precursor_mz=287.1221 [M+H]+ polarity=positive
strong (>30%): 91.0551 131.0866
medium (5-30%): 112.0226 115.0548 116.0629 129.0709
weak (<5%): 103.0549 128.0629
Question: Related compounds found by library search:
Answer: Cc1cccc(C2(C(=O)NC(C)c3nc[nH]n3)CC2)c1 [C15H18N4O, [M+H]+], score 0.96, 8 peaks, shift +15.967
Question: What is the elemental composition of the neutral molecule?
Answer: C16H18N2OS
Question: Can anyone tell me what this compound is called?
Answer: N-[(2-methyl-1,3-thiazol-4-yl)methyl]-1-(3-methylphenyl)cyclopropane-1-carboxamide
Question: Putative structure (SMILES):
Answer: Cc1cccc(C2(C(=O)NCc3csc(C)n3)CC2)c1
Question: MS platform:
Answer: Bruker timsTOF Pro 2
Question: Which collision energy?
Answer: 40 eV
Question: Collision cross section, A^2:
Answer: 172.2
